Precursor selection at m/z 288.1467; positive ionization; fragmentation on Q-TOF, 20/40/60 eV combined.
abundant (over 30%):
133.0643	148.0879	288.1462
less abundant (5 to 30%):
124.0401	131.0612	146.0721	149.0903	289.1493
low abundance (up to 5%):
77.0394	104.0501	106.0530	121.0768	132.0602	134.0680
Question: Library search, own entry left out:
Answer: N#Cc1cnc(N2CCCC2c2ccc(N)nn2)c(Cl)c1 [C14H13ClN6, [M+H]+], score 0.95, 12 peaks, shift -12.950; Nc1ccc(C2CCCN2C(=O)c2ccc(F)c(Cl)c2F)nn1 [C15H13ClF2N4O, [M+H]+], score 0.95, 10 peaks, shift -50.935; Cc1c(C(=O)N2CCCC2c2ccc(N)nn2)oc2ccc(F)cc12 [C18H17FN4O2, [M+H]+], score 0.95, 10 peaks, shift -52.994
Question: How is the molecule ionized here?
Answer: [M+H]+
Question: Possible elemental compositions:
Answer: C8H23Cl2N7 (+0.8 ppm), C14H17N5O2 (+4.2 ppm), C11H18F5N3 (-9.3 ppm); 20 CHNOPSFCl formulas within 10 ppm
Question: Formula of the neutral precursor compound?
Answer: C14H17N5O2
Question: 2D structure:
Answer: CCc1ocnc1C(=O)N1CCCC1c1ccc(N)nn1
